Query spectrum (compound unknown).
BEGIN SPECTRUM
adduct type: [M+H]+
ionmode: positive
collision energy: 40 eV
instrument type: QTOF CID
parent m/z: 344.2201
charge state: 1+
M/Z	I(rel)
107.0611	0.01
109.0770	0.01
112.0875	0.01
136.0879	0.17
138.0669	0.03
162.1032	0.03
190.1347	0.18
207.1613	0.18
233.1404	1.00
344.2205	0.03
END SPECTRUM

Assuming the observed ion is [M+H]+, M is 344.2201 - 1.0073 = 343.2128 Da.
23 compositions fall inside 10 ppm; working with C17H25N7O (+2.2 ppm; RDBE 9).
Interpreting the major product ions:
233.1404 C12H17N4O+, loss of C5H9N3
207.1613 C11H19N4+, loss of C6H7N3O
190.1347 C11H16N3+, loss of C6H10N4O
162.1032 C9H12N3+, loss of C8H14N4O
136.0879 C7H10N3+, loss of C10H16N4O
Fragment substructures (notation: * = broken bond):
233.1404 *C(=O)NC1CCN(c2cc(C)nc(C)n2)CC1
207.1613 *NC1CCN(c2cc(C)nc(C)n2)CC1
190.1347 *C1CCN(c2cc(C)nc(C)n2)CC1
Result: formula C17H25N7O, SMILES n1c(N2CCC(NC(=O)Nc3cnn(CC)c3)CC2)cc(C)nc1C
